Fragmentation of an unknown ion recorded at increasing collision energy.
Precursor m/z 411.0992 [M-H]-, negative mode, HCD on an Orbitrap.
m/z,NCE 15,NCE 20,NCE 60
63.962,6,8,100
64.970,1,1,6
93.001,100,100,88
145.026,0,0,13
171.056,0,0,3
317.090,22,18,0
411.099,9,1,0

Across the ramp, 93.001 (C2H5O2S-) is the base peak at the low end and 63.962 (O2S-) at the high end.
- What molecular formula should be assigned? C19H19F3N2O3S
- SMILES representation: S(=O)(=O)(CC)N1CCCc2cc(NC(=O)c3ccccc3C(F)(F)F)ccc21
